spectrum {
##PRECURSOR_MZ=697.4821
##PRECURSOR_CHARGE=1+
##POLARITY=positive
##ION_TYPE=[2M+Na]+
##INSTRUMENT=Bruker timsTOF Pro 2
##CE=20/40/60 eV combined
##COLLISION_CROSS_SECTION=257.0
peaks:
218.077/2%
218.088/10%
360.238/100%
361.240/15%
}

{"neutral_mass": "337.2478", "formula": "C17H31N5O2", "groups": "methoxy; tertiary amine; urea; piperazine; pyrazole", "smiles": "COCCn1nc(C)c(NC(=O)N2CCN(C)CC2C(C)C)c1C"}
